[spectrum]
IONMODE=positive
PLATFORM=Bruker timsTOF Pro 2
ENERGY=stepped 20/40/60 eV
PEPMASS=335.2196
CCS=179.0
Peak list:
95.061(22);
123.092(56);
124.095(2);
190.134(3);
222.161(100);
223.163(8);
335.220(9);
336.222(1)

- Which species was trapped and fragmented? [M+H]+
- Molecular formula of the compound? C16H26N6O2
- Can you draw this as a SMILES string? CCn1cc(CCN2CC(OC)CC2c2n[nH]c(=O)n2CC)cn1
